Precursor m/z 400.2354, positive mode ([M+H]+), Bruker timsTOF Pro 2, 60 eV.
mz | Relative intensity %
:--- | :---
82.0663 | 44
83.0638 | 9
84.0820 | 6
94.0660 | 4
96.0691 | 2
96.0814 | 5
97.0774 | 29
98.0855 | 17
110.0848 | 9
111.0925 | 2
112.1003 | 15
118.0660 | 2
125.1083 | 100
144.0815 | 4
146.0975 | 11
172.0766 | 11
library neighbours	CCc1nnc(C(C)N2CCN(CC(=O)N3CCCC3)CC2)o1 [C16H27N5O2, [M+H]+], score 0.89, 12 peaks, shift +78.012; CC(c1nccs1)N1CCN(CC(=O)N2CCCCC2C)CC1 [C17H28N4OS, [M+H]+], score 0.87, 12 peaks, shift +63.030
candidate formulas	C20H37Cl2F2N (+2.5 ppm), C21H29N5O3 (+2.7 ppm), C11H27F6N9 (-3.1 ppm), C19H31F2N5S (+3.3 ppm), C19H26FN9 (-3.5 ppm); 53 CHNOPSFCl formulas within 10 ppm
formula	C21H29N5O3
fragments	172.0766 C11H10NO+, 146.0975 C10H12N+, 125.1083 C7H13N2+, 112.1003 C6H12N2+, 110.0848 C6H10N2+, 98.0855 C5H10N2+, 97.0774 C5H9N2+, 82.0663 C5H8N+
smiles	n1c(COC)noc1C(C)N1CCN(CC(=O)N2CCCc3ccccc32)CC1
